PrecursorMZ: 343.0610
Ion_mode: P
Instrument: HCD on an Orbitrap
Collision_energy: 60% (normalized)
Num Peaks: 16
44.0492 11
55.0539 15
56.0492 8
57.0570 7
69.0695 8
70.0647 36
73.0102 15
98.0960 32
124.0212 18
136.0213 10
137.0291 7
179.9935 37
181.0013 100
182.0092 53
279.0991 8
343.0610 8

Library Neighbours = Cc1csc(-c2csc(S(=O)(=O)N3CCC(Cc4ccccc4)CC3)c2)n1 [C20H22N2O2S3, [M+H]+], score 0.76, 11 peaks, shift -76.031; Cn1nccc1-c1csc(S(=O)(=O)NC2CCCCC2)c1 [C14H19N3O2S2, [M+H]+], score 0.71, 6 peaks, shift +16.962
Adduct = [M+H]+
Neutral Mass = 342.0530
Formula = C14H18N2O2S3
Fragments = 182.0092 C8H8NS2+; 181.0013 C8H7NS2+; 179.9935 C8H6NS2+; 98.0960 C6H12N+; 70.0647 C4H8N+
Rdbe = 7
Name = 1-{[4-(4-METHYL-1,3-THIAZOL-2-YL)THIOPHEN-2-YL]SULFONYL}AZEPANE
Smiles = Cc1csc(-c2csc(S(=O)(=O)N3CCCCCC3)c2)n1
